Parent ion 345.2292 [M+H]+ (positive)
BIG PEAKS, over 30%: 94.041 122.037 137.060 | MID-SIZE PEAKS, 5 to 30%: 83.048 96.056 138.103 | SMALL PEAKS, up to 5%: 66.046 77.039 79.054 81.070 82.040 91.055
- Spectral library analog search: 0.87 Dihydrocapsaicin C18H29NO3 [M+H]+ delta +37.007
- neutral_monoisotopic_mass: 344.2212
- Molecular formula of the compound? C19H28N4O2
- State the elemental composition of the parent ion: C19H29N4O2+
- Exercise: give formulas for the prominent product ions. 138.103 C7H12N3+; 137.060 C8H9O2+; 96.056 C4H6N3+; 94.041 C4H4N3+
- Which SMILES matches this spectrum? COc1cc(CNCc2nnc3n2CCCCC3)ccc1OC(C)C
- Instrument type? Bruker timsTOF Pro 2
- Energy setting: 60 eV
- Collision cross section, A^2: 178.8
